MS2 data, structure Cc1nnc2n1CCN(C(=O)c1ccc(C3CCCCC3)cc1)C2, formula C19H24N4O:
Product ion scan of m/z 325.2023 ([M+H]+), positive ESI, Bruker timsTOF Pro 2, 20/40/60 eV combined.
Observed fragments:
(325.2032,100%);
(187.1131,77%);
(131.0860,3%);
(117.0700,5%);
(115.0550,2%);
(105.0701,3%);
(105.0340,3%);
(91.0546,14%)
Collision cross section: 191.4
